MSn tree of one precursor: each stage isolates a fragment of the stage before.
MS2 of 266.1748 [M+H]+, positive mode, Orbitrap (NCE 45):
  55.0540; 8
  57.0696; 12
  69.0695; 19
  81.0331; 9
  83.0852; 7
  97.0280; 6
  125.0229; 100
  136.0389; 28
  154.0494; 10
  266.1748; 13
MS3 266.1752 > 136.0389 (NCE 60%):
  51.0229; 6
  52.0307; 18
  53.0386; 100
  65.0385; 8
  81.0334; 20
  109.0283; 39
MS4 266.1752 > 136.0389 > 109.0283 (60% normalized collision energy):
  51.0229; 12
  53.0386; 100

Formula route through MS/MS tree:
C15H24NO3+ -(C8H18O)-> C7H6NO2+ -(CHN)-> C6H5O2+
1. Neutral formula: C15H23NO3
2. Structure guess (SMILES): CC(C)(C)CC1CCCN1Cc1ccoc1C(=O)O
